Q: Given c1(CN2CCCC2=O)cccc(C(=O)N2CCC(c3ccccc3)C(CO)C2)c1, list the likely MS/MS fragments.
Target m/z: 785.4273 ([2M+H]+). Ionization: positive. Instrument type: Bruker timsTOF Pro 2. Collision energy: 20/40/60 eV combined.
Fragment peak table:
202.0869  19.0 C12H12NO2+; 375.2080  3.4 C24H27N2O2+; 393.2185  100.0 C24H29N2O3+
CCS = 269.6
